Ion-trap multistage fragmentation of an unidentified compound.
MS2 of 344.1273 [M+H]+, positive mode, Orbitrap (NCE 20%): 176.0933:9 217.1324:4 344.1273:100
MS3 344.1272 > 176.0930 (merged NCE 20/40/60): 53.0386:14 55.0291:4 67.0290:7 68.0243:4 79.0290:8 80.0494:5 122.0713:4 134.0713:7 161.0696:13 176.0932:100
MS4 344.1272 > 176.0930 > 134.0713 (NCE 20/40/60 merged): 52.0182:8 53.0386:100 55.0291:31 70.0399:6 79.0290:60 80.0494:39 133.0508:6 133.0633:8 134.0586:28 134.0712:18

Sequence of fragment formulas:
C17H19ClN5O+ -(C9H9ClO)-> C8H10N5+ -(CH2N2)-> C7H8N3+
Question: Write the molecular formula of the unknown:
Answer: C17H18ClN5O
Question: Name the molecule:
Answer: 3-(4-chlorophenoxy)-1-{5-ethyl-[1,2,4]triazolo[1,5-a]pyrimidin-7-yl}pyrrolidine
Question: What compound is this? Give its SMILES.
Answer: CCc1cc(N2CCC(Oc3ccc(Cl)cc3)C2)n2ncnc2n1
